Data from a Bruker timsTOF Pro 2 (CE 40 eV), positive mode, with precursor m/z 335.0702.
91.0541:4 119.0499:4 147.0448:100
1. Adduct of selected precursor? [M+H]+
2. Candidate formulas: C15H14N2O5S (+1.7 ppm), C17H11N4O2P (+2.9 ppm), C8H12ClFN10S (-3.1 ppm); 103 CHNOPSFCl formulas within 10 ppm
3. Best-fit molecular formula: C15H14N2O5S
4. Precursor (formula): C15H15N2O5S+
5. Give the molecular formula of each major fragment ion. 147.0448 C9H7O2+, 119.0499 C8H7O+, 91.0541 C7H7+
6. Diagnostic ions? 91.0541 = benzyl/tropylium
7. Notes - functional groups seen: amide, phenol, sulfonamide, benzene ring
8. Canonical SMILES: NS(=O)(=O)c1ccc(O)c(NC(=O)c2ccc3c(c2)CCO3)c1
9. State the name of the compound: N-(2-hydroxy-5-sulfamoylphenyl)-2,3-dihydro-1-benzofuran-5-carboxamide
